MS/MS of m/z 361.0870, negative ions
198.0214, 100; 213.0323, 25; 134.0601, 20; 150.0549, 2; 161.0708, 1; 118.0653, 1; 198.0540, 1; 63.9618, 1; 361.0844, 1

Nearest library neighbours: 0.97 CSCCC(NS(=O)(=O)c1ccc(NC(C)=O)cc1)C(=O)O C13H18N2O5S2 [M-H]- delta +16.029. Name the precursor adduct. [M-H]-. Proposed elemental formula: C17H18N2O5S. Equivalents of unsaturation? 10. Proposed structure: CC(=O)Nc1ccc(S(=O)(=O)NC(Cc2ccccc2)C(=O)O)cc1. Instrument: Orbitrap ID-X. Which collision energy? 30% (normalized).
